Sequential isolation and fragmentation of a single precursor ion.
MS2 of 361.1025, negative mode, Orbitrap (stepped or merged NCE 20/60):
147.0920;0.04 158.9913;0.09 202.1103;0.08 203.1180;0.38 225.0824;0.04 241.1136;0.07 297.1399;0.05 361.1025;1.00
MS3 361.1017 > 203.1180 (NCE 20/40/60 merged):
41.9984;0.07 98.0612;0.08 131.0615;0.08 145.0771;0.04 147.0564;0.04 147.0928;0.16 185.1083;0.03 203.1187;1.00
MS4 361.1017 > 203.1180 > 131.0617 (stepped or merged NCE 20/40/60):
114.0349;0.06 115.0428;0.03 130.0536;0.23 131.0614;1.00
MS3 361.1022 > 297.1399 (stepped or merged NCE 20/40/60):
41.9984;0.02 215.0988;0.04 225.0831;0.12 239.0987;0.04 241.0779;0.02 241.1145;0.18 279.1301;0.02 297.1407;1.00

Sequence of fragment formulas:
C18H18FN2O3S- -(C6H3FO2S)-> C12H15N2O- -(C4H8O)-> C8H7N2-
Ionized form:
[M-H]-
Formula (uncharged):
C18H19FN2O3S
Annotation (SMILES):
Cc1ccc(NS(=O)(=O)c2ccc(F)cc2)cc1N1CCCCC1=O
